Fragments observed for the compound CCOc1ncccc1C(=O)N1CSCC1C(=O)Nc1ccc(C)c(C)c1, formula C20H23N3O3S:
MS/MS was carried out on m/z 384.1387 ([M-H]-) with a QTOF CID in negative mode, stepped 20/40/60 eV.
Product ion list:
206.0647; 1000 (C11H12NOS-) / 384.1392; 559 (C20H22N3O3S-) / 84.9760; 258 (C3HOS-) / 120.0821; 204 (C8H10N-) / 292.1095; 186 (C17H14N3O2-) / 94.0305; 115 (C5H4NO-) / 205.0618; 103 (C10H9N2O3-) / 163.0518; 97 (C8H7N2O2-) / 191.0831; 81 (C10H11N2O2-) / 269.1291; 69 /
338.1515; 61 (C19H20N3O3-) / 209.0389; 61 (C9H9N2O2S-) / 145.0408; 36 (C8H5N2O-) / 176.0223; 34 / 215.0819; 32 (C12H11N2O2-) / 241.0971; 29 / 182.0276; 25
Ion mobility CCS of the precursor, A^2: 195.6
